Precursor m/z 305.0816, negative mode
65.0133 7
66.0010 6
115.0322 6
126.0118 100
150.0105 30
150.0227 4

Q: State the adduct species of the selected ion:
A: [M-H]-
Q: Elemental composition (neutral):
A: C14H15ClN4O2
Q: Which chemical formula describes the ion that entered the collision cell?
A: C14H14ClN4O2-
Q: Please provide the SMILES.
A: C(=O)(NCCNC(C)=O)c1cnn(-c2ccc(Cl)cc2)c1
Q: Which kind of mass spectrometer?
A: Bruker timsTOF Pro 2
Q: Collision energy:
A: 60 eV
Q: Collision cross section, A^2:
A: 177.1
